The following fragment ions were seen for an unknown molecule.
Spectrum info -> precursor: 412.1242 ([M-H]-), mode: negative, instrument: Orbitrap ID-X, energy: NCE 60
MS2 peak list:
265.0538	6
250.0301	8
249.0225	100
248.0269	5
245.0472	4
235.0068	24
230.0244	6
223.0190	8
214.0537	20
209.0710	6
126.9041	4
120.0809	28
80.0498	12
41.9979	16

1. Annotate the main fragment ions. 235.0068 C14H4ClN2-, 41.9979 CNO-
2. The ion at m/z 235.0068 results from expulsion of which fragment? C8H16FNO2
3. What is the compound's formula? C22H21ClFN3O2
4. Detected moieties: urea, benzene ring, pyridine, aryl fluoride, aryl chloride
5. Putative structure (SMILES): Cc1ccc(C)c(NC(=O)N2CCc3c(c(=O)c4ccc(Cl)c(F)c4n3C)C2)c1
